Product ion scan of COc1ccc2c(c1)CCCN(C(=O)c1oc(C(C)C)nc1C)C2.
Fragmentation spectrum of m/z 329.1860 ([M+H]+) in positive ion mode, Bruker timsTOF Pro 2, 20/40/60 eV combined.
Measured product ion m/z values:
329.1873=1.00 135.0808=0.16 124.0762=0.11
152.0710=0.10 161.0951=0.08 176.1074=0.07
84.0449=0.03 96.0813=0.03 105.0704=0.03
126.0916=0.02 91.0547=0.02 146.0711=0.02
147.0781=0.02
CCS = 182.2
